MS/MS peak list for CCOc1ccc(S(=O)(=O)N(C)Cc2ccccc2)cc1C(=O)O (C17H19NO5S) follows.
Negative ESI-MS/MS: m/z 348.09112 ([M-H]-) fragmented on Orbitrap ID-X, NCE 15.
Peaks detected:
dominant: [141.00112 [C6H5O2S-]]
intermediate: [276.06955 [C14H14NO3S-],185.02722 [C8H9O3S-]]
minor: [304.10082 [C16H18NO3S-],184.04343 [C8H10NO2S-],168.99611 [C7H5O3S-],43.01849 [C2H3O-],41.00286]
